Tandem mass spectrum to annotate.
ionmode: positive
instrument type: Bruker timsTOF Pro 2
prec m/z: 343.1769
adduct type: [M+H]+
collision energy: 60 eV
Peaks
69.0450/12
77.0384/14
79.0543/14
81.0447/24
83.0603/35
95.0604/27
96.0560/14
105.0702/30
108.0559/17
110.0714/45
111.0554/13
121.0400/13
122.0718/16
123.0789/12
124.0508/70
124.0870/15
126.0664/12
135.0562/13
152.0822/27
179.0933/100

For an [M+H]+ ion, the uncharged species has mass 343.1769 - 1.0073 = 342.1696 Da.
Accurate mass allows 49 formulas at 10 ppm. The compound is C18H22N4O3 (+1.3 ppm, 10 rings plus double bonds).
Top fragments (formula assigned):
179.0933 C8H11N4O+, loss of C10H12O2
152.0822 C7H10N3O+, loss of C11H13NO2
124.0508 C5H6N3O+, loss of C13H17NO2
110.0714 C5H8N3+, loss of C13H15NO3
105.0702 C8H9+, loss of C10H14N4O3
95.0604 C5H7N2+, loss of C13H16N2O3
83.0603 C4H7N2+, loss of C14H16N2O3
Fragment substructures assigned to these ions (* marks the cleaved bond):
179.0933 *N1CCN(c2cnn(C)c2)C(=O)C1
124.0508 *C(=O)N(*)c1cnn(C)c1
110.0714 *CN(*)c1cnn(C)c1
105.0702 *c1cc(C)ccc1C
Identified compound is 4-[2-(2,5-dimethylphenoxy)acetyl]-1-(1-methyl-1H-pyrazol-4-yl)piperazin-2-one; C18H22N4O3; Cc1ccc(C)c(OCC(=O)N2CCN(c3cnn(C)c3)C(=O)C2)c1
